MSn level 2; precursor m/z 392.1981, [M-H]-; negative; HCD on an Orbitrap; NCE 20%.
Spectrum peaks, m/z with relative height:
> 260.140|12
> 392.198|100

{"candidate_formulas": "C23H27N3O3 (+0.3 ppm), C18H27F4N3O2 (+3.7 ppm), C18H36ClN3S2 (+3.7 ppm), C16H24FN9O2 (+4.3 ppm); 32 CHNOPSFCl formulas within 5 ppm", "formula": "C23H27N3O3", "fragments": "260.140 C14H18N3O2-", "groups": "amide; benzene ring; pyridine; piperidine", "smiles": "O=C(NC1CCN(C(=O)CCc2ccccc2)CC1)c1cc(C2CC2)[nH]c(=O)c1"}
